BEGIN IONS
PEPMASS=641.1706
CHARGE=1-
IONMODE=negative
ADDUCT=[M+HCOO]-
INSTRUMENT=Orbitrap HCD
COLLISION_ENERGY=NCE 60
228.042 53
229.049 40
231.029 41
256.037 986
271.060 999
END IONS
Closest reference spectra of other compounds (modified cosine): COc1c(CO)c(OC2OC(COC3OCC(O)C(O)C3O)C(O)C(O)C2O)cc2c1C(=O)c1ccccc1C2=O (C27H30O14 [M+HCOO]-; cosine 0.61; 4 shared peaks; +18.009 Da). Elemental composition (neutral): C27H32O15. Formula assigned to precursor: C28H33O17-. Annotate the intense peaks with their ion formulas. 271.060 C15H11O5-; 256.037 C14H8O5-; 229.049 C13H9O4-; 228.042 C13H8O4-. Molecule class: Naphthopyrans. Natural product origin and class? Polyketides > Xanthones. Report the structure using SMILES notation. COc1cc(OC2OC(COC3OC(CO)C(O)C(O)C3O)C(O)C(O)C2O)c2c(c1)cc(O)c1c(=O)cc(C)oc12. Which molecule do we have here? Isorubrofusarin-6-O-|A-gentiobioside.
